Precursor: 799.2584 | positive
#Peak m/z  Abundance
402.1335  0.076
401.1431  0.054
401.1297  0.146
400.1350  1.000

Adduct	[2M+H]+
Formula	C20H21N3O4S
Instrument	Bruker timsTOF Pro 2
Collision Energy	20 eV
Ccs	276.0
